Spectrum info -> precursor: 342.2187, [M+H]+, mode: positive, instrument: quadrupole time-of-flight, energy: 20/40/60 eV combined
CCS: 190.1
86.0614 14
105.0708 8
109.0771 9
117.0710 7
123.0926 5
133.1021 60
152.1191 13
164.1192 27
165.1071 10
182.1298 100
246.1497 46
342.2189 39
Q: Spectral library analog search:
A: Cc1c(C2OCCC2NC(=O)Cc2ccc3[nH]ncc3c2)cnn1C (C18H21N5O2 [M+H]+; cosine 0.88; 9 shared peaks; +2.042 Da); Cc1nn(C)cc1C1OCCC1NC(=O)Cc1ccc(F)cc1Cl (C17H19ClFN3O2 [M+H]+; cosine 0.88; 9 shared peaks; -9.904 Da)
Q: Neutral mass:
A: 341.2103
Q: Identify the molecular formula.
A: C20H27N3O2
Q: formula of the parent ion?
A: C20H28N3O2+
Q: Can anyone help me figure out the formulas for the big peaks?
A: 246.1497 C15H20NO2+, 182.1298 C9H16N3O+, 133.1021 C10H13+
Q: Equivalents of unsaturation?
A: 9
Q: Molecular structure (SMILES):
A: Cc1nn(C)cc1C1OCCC1NC(=O)Cc1cccc(C(C)C)c1
